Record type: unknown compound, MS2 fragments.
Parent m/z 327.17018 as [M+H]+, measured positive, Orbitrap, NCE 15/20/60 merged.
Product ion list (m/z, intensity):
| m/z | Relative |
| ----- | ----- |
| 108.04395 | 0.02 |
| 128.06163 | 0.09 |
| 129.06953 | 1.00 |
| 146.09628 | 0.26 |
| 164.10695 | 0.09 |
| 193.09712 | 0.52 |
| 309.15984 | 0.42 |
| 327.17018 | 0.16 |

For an [M+H]+ ion, the uncharged species has mass 327.17018 - 1.0073 = 326.1629 Da.
Candidates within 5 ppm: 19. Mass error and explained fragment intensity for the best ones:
C19H22N2O3 -0.4 ppm, 100%
C9H20F2N8O3 +0.8 ppm, 99%
C14H23ClN6O +2.2 ppm, 82%
C16H23FN2O4 -3.9 ppm, 100%
Tied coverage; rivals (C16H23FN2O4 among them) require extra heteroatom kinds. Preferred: C19H22N2O3, -0.4 ppm, RDBE 10.
Subformula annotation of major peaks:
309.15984 C19H21N2O2+, loss of water (H2O)
193.09712 C10H13N2O2+, loss of C9H10O
146.09628 C10H12N+, loss of C9H11NO3
129.06953 C10H9+, loss of C9H14N2O3
128.06163 C10H8+, loss of C9H15N2O3
Rough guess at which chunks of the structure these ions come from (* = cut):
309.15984 *C1(CNC(=O)Nc2ccc(OCC)cc2)Cc2ccccc2C1
193.09712 *CNC(=O)Nc1ccc(OCC)cc1
146.09628 *NCC1(*)Cc2ccccc2C1
129.06953 *CC1(*)Cc2ccccc2C1
Match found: C19H22N2O3 / CCOc1ccc(NC(=O)NCC2(O)Cc3ccccc3C2)cc1
